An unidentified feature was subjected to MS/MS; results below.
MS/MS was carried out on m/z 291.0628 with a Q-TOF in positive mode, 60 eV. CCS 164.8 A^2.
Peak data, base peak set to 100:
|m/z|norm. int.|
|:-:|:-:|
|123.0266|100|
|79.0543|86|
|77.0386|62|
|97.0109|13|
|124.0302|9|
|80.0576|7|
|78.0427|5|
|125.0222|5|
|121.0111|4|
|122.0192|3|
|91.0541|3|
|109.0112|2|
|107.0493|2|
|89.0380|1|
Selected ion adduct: [M+H]+
What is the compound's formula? C14H14N2OS2
Structure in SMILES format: O=C(Nc1nc(C2CC2)cs1)c1sccc1C1CC1
Compound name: 3-cyclopropyl-N-(4-cyclopropyl-1,3-thiazol-2-yl)thiophene-2-carboxamide
